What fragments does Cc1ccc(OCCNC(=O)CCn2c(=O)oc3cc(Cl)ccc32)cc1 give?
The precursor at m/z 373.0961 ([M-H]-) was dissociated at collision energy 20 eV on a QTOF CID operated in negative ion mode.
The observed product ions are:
107.0510 39 C7H7O-
167.9861 100 C7H3ClNO2-
196.0173 23 C9H7ClNO2-
373.0971 24 C19H18ClN2O4-
CCS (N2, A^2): 191.1
